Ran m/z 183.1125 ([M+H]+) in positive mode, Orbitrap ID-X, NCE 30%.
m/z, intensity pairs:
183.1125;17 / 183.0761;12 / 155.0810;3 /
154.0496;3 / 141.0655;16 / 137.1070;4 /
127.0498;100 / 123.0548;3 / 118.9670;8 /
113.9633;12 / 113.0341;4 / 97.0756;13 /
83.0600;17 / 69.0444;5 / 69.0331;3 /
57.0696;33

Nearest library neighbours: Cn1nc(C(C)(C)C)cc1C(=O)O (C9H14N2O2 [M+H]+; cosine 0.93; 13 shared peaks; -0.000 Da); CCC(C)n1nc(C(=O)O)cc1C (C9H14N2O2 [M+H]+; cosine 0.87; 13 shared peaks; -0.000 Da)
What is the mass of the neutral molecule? 182.1055
Formula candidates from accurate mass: C9H14N2O2 (-1.7 ppm), C4H15ClN6 (+3.0 ppm)
Give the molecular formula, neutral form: C9H14N2O2
What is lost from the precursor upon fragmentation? C4H8 (butene) to 127.0498
Annotated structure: c1c(C(=O)O)c(C(C)(C)C)nn1C
